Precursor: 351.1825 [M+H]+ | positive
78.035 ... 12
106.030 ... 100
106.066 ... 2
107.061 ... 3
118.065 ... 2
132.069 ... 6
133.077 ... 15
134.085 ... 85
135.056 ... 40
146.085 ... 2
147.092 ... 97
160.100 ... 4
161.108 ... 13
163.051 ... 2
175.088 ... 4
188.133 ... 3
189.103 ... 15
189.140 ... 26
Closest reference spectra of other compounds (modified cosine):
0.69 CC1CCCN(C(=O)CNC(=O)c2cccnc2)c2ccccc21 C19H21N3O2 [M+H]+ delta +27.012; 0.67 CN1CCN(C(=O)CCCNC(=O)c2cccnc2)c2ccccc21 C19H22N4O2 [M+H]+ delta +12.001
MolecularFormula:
C20H22N4O2
Fragment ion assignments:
189.140 C12H17N2+; 147.092 C9H11N2+; 135.056 C7H7N2O+; 134.085 C8H10N2+; 106.030 C6H4NO+
Q: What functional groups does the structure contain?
amide, aniline nitrogen, benzene ring, pyridine
Translate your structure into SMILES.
N1(CC2CC2)CCN(C(=O)CNC(=O)c2cccnc2)c2ccccc21
Instrument:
Bruker timsTOF Pro 2
Collision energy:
40 eV
CCS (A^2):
181.5
